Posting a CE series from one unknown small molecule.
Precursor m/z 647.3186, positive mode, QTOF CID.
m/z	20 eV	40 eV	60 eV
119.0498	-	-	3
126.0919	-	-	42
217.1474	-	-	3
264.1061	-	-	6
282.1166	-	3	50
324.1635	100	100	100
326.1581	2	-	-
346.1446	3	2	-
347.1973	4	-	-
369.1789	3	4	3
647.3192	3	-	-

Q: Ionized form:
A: [2M+H]+
Q: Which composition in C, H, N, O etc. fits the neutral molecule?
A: C17H25NO3S
Q: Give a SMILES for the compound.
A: CC(C)S(=O)(=O)c1ccc(CC(=O)N2CCC(C)(C)C2)cc1
Q: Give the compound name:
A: 1-(3,3-dimethylpyrrolidin-1-yl)-2-[4-(propane-2-sulfonyl)phenyl]ethan-1-one
